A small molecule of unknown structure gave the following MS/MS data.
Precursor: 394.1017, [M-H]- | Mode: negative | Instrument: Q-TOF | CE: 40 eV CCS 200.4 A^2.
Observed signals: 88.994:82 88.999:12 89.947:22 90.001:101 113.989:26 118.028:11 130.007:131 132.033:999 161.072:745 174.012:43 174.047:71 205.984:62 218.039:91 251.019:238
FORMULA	C16H21N5O3S2
GROUPS	amide, aniline nitrogen, urea, thioether, benzene ring
SMILES	CCOc1ccccc1Nc1nnc(SCC(=O)NC(=O)NC(C)C)s1
